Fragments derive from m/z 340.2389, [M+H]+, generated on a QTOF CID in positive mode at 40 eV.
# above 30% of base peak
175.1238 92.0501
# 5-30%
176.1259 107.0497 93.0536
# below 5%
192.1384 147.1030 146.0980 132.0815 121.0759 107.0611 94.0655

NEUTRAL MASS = 339.2311
PRECURSOR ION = C21H30N3O+
FRAGMENTS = 175.1238 C11H15N2+, 107.0497 C7H7O+, 92.0501 C6H6N+
FORMULA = C21H29N3O
GROUPS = phenol; secondary amine; tertiary amine; benzene ring; pyridine; piperidine
SMILES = CC(CCc1ccc(O)cc1)NC1CCN(Cc2cccnc2)CC1
